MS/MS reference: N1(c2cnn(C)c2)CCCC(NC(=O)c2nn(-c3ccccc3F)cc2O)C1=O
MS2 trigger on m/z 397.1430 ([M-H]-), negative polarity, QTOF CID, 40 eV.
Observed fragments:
95.0300, 100.0% = C6H4F- / 199.0383, 43.6% / 150.0352, 29.2% / 156.0329, 24.8% / 163.0974, 17.6% = C8H11N4- / 75.0241, 11.3% = C6H3- / 397.1431, 11.3% = C19H18FN6O3- / 276.1075, 7.9% / 132.0426, 6.9% / 122.0410, 6.8% / 219.0874, 5.1% = C10H11N4O2- / 170.0354, 4.8% = C9H4N3O- / 117.0449, 4.7% = C7H5N2- / 221.0610, 4.6% / 110.0408, 4.0% / 226.0593, 4.0%
